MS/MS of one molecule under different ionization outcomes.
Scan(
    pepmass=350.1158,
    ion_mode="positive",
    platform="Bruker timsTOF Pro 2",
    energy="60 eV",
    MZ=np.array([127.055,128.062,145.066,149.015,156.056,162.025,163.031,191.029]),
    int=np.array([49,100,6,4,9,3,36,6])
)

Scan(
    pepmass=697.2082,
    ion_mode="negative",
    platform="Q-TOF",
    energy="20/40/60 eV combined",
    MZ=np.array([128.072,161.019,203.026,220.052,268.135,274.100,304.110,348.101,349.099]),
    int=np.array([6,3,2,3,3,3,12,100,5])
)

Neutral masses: 349.1085 from 350.1158 as [M+H]+; 349.1077 from 697.2082 as [2M-H]-.
Formula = C18H20ClNO4
Fragments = from the [2M-H]- precursor, 348.101 C18H19ClNO4-; 304.110 C17H19ClNO2-; 268.135 C17H18NO2-; 128.072 C6H10NO2-
Smiles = C1COCCC1N(CC(=O)O)C(=O)C1C2Cc3c(Cl)cccc3C21
